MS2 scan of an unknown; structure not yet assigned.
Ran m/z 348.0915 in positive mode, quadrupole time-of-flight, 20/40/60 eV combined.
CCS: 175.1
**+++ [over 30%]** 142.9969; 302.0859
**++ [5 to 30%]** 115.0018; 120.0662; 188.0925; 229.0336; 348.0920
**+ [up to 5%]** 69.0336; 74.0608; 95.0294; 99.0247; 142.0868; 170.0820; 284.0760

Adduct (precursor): [M+H]+
Calculated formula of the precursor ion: C14H19FNO6S+
What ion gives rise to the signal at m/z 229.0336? C10H10FO3S+
Best-fit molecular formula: C14H18FNO6S
Canonical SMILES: CC(CC(=O)NCC(C)(O)C(=O)O)S(=O)(=O)c1ccc(F)cc1
